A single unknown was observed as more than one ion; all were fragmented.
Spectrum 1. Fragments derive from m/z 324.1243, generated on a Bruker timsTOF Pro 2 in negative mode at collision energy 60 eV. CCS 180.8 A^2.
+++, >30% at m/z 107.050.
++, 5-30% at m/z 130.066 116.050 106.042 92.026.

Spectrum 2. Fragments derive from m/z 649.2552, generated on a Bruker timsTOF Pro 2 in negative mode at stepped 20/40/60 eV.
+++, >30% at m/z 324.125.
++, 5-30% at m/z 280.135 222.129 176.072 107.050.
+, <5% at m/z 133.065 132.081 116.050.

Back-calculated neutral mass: 325.1316 from 324.1243 as [M-H]-, 325.1312 from 649.2552 as [2M-H]-.
1. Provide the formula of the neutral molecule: C19H19NO4
2. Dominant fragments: from the [M-H]- precursor, 130.066 C9H8N-, 116.050 C8H6N-, 107.050 C7H7O-, 106.042 C7H6O-, 92.026 C6H4O-
3. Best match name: 2-{1-[2-(3-methylphenoxy)acetyl]-2,3-dihydro-1H-indol-3-yl}acetic acid
4. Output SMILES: Cc1cccc(OCC(=O)N2CC(CC(=O)O)c3ccccc32)c1
